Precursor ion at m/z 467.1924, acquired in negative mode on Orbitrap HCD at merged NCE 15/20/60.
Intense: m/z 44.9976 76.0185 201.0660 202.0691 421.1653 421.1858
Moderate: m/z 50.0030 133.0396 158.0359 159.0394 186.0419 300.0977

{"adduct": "[M+HCOO]-", "formula": "C23H26N4O4", "groups": "amide; methoxy; benzene ring; pyridine; pyrimidine", "smiles": "COc1ccc(-n2c(=O)n(C)c(=O)c3cc(C(=O)NC4CCCCCC4)cnc32)cc1", "name": "N-CYCLOHEPTYL-1-(4-METHOXYPHENYL)-3-METHYL-2,4-DIOXO-1H,2H,3H,4H-PYRIDO[2,3-D]PYRIMIDINE-6-CARBOXAMIDE"}
